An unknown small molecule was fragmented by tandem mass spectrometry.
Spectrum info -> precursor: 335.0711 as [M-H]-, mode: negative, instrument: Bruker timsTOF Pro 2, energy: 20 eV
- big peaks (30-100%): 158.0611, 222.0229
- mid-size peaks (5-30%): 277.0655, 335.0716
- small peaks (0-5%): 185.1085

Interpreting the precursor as [M-H]- gives M = 335.0711 + 1.0073, i.e. 336.0784 Da.
Accurate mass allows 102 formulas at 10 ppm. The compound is C15H16N2O5S (+1.1 ppm, 9 rings plus double bonds).
Assigned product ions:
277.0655 C13H13N2O3S-, loss of C2H2O2
222.0229 C10H8NO3S-, loss of C5H7NO2
158.0611 C10H8NO-, loss of C5H7NO4S
Final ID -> C=CCN(CC(=O)O)S(=O)(=O)c1nc(C)oc1-c1ccccc1 | C15H16N2O5S
